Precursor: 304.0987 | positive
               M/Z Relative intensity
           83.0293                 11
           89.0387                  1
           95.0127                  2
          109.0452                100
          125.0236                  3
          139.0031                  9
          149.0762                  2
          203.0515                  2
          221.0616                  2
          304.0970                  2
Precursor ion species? [M+H]+
What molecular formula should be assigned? C16H14FNO4
Putative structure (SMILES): c1ccc(CN(C(=O)c2ccc(C(=O)O)o2)C2CC2)cc1F
Instrument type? Bruker timsTOF Pro 2
Which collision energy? 20/40/60 eV combined
CCS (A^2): 167.2
